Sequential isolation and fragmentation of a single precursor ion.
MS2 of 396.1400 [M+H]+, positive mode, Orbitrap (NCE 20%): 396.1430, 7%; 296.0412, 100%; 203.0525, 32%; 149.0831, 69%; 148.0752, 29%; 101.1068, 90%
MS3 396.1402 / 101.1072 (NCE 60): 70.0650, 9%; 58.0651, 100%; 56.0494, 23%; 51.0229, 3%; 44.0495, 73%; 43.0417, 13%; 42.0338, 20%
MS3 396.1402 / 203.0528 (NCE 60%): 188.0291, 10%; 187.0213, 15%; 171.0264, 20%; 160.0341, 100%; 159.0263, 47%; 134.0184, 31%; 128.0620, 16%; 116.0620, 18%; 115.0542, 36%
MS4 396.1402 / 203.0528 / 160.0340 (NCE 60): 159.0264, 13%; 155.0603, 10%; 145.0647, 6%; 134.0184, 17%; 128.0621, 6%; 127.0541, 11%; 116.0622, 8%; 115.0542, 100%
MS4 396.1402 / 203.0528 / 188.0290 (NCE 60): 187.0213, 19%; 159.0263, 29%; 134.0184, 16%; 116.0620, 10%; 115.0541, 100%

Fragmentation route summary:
C18H26N3O3S2+, minus C13H13NO3S2 gives C5H13N2+
Molecular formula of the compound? C18H25N3O3S2. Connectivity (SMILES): COc1ccc(C(CNS(=O)(=O)c2cccs2)N2CCN(C)CC2)cc1.
